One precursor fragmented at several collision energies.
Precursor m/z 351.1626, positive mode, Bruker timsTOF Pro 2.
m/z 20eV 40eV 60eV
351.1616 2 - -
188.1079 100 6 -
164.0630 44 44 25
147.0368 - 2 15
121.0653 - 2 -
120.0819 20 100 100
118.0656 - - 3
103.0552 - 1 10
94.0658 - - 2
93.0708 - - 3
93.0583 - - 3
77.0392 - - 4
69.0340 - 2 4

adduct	[M+H]+
fragments	188.1079 C12H14NO+, 164.0630 C8H7FN3+, 147.0368 C8H4FN2+
formula	C20H19FN4O
smiles	CC(Nc1ncnc2c(F)cccc12)c1ccc(NC(=O)C2CC2)cc1
